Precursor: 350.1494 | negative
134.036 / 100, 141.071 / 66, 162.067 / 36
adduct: [M+HCOO]-
neutral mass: 305.1528
formula: C19H19N3O
fragments: 162.067 C8H8N3O-; 141.071 C11H9-; 134.036 C6H4N3O-
name: CDK5 inhibitor 20-223
smiles: C1CCC1c1cc(NC(=O)Cc2ccc3ccccc3c2)n[nH]1
instrument: Orbitrap ID-X
collision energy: NCE 60%
